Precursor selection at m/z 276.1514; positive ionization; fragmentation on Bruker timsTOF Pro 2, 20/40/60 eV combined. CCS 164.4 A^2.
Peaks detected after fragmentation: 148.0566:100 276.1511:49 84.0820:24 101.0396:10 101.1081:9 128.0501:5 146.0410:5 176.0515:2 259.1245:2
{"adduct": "[M+H]+", "formula": "C15H18FN3O", "smiles": "CC1C(N)CCN1C(=O)Cc1c[nH]c2ccc(F)cc12", "name": "rac-1-[(2R,3R)-3-amino-2-methylpyrrolidin-1-yl]-2-(5-fluoro-1H-indol-3-yl)ethan-1-one"}
